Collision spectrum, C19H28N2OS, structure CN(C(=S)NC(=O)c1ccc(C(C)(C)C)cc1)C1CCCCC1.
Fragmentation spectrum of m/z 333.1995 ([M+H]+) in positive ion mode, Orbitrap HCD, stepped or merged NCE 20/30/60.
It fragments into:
s (above 30% of base peak): 74.0056 [C2H4NS+] / 156.0839 [C8H14NS+] / 161.0959 [C11H13O+] / 251.1211 [C13H19N2OS+]. m (5-30%): 55.0539 [C4H7+] / 83.0852 [C6H11+] / 178.1225 [C11H16NO+] / 333.1990 [C19H29N2OS+]. w (below 5%): 57.0696 [C4H9+] / 114.1275 [C7H16N+] / 146.0723 [C10H10O+].
